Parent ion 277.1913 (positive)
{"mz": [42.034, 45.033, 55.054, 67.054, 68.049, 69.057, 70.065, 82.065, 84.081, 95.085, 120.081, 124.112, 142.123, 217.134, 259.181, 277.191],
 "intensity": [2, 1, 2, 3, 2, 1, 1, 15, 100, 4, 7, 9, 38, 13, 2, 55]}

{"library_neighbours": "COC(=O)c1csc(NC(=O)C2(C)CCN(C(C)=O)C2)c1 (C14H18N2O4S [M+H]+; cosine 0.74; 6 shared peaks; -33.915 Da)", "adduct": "[M+H]+", "candidate_formulas": "C16H24N2O2 (+0.9 ppm), C9H24N8S (-1.6 ppm), C13H25FN2O3 (-3.2 ppm), C11H25ClN6 (+4.0 ppm)", "formula": "C16H24N2O2", "precursor_ion": "C16H25N2O2+", "rdbe": "6", "groups": "amide; alcohol; tertiary amine; benzene ring; pyrrolidine", "name": "2-[2-(2-hydroxypropyl)pyrrolidin-1-yl]-N-(2-methylphenyl)acetamide", "smiles": "Cc1ccccc1NC(=O)CN1CCCC1CC(C)O", "instrument": "Orbitrap ID-X", "collision_energy": "stepped or merged NCE 20/30/60"}
